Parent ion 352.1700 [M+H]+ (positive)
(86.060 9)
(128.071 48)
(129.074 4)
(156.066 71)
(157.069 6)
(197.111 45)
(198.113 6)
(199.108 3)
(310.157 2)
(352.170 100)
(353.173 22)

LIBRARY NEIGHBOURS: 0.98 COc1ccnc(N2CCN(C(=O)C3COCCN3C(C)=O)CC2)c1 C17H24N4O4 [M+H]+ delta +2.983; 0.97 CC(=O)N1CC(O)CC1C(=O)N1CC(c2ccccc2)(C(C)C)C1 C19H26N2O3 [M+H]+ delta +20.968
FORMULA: C17H25N3O3S
GROUPS: amide, alcohol, piperidine, pyrrolidine, thiazole
SMILES: CCc1csc(C2CCCN(C(=O)C3CC(O)CN3C(C)=O)C2)n1
INSTRUMENT: Bruker timsTOF Pro 2
COLLISION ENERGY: 20 eV
CCS: 176.7
